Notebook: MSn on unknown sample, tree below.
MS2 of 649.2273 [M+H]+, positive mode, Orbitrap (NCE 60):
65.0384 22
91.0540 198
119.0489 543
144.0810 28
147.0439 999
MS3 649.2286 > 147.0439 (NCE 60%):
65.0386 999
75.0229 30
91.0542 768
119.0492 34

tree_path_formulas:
C35H37O12+ -(C26H30O10)-> C9H7O2+
Formula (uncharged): C35H36O12
Which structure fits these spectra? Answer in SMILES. c1cc(O)ccc1C=CC(=O)OC1C(COC(=O)C=Cc2ccc(O)cc2)OC(OC2Cc3cc(O)cc(O)c3C(C)C2)C(O)C1O
Which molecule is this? feroxin B
